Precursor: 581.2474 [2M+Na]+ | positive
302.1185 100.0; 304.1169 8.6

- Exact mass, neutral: 279.1293
- What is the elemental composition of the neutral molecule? C15H21NO2S
- MS2 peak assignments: 302.1185 C15H21NNaO2S+
- Which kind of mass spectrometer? Bruker timsTOF Pro 2
- Energy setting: 20 eV
- CCS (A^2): 243.4
